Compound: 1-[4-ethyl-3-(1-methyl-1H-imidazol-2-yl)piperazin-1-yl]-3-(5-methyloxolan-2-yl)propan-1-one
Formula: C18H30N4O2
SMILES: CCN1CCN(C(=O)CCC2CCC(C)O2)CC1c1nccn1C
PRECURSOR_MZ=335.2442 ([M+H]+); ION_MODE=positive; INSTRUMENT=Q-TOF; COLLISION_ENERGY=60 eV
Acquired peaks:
strong (>30%): 81.0703 [C6H9+] 83.0608 [C4H7N2+] 84.0686 [C4H8N2+] 84.0813 [C5H10N+] 95.0863 [C7H11+] 97.0769 [C5H9N2+] 112.1001 [C6H12N2+] 113.1080 [C6H13N2+]
medium (5-30%): 67.0549 [C5H7+] 79.0547 [C6H7+] 111.0927 [C6H11N2+] 123.0814 [C8H11O+]
